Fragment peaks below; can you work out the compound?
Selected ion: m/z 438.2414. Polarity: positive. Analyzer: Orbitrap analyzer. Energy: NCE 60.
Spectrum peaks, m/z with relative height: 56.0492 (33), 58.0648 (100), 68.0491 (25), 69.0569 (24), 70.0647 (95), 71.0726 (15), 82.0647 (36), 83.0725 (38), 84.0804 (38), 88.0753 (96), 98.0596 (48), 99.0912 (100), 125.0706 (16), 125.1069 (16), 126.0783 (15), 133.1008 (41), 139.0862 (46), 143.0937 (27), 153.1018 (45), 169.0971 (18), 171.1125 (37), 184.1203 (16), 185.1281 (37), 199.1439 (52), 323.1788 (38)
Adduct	[M+H]+
Neutral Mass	437.2348
Precursor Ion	C22H36N3O4S+
Diagnostic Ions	70.0647 = pyrrolinium (proline/pyrrolidine immonium)
Formula	C22H35N3O4S
Groups	lactam, methoxy, tertiary amine, sulfonamide, benzene ring
Smiles	COCCN1CCC(N2CCCN(S(=O)(=O)c3c(C)c(C)cc(C)c3C)CC2)C1=O
Name	1-(2-METHOXYETHYL)-3-[4-(2,3,5,6-TETRAMETHYLBENZENESULFONYL)-1,4-DIAZEPAN-1-YL]PYRROLIDIN-2-ONE
